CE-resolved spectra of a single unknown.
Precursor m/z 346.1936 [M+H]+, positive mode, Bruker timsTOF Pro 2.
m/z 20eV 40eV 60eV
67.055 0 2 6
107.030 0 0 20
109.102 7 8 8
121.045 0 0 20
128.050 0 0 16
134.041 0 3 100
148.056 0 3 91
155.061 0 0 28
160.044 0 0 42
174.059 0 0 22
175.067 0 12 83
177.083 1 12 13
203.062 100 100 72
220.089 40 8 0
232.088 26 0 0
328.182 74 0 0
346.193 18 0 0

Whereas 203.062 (C11H8FN2O+) is the most intense fragment under gentle conditions, 134.041 (C8H5FN+) prevails under harsh ones.
Fragments	328.182 C19H23FN3O+, 232.088 C12H11FN3O+, 220.089 C11H11FN3O+, 203.062 C11H8FN2O+, 177.083 C10H10FN2+, 175.067 C10H8FN2+, 174.059 C10H7FN2+, 160.044 C9H5FN2+
Formula	C19H24FN3O2
Smiles	c1cc(-c2cnn(C)c2)cc(C(=O)NCC2(C)CCCCC2O)c1F
Name	2-fluoro-N-[(2-hydroxy-1-methylcyclohexyl)methyl]-5-(1-methyl-1H-pyrazol-4-yl)benzamide
